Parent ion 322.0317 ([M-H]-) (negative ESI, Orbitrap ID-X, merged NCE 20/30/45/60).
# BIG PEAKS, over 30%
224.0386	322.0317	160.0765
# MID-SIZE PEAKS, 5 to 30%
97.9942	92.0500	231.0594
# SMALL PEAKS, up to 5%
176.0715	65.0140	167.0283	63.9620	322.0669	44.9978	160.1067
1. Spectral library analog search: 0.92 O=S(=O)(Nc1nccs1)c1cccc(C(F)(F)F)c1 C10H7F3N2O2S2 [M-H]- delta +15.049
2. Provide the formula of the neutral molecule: C13H13N3O3S2
3. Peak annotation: 224.0386 C10H10NO3S-, 160.0765 C10H10NO-, 97.9942 C3H2N2S-, 92.0500 C6H6N-
4. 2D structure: O=C(Nc1ccc(S(=O)(=O)Nc2nccs2)cc1)C1CC1
